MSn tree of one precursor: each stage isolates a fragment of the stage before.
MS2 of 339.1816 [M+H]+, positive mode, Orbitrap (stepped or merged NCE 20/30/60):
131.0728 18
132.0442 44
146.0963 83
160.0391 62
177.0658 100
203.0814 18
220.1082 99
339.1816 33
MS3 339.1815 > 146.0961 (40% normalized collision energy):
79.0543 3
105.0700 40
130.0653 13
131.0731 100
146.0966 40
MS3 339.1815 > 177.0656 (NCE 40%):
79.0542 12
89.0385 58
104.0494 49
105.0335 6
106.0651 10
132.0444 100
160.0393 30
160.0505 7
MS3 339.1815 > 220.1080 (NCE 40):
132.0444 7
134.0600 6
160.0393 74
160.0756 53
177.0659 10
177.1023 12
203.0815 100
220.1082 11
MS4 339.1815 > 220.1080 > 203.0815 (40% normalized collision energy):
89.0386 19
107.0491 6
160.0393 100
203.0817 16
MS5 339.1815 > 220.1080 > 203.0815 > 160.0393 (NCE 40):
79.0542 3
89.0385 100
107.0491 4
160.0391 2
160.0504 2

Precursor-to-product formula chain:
C19H23N4O2+ -(C9H11N3O2)-> C10H12N+
C19H23N4O2+ -(C10H14N2)-> C9H9N2O2+
C19H23N4O2+ -(C8H9N)-> C11H14N3O2+ -(H3N)-> C11H11N2O2+ -(C2H5N)-> C9H6NO2+
{"formula": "C19H22N4O2", "smiles": "CN1CCN(C(=O)c2ccc(CNC(N)=O)cc2)Cc2ccccc21"}
